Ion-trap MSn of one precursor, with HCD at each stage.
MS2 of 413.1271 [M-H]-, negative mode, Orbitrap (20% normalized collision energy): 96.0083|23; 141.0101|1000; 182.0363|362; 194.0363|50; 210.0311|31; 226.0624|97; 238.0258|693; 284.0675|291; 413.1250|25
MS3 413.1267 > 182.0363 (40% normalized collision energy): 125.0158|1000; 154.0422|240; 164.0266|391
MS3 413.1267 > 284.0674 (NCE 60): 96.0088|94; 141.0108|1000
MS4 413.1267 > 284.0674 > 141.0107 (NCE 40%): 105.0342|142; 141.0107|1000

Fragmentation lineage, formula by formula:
C22H22ClN2O4- -(C10H16ClN2O2)-> C12H6O2-
C22H22ClN2O4- -(C9H7N)-> C13H15ClNO4- -(C6H9NO3)-> C7H6ClO-
Formula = C22H23ClN2O4
Smiles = CCOC(=O)C(Cc1c[nH]c2ccccc12)NC(=O)COc1ccc(Cl)c(C)c1
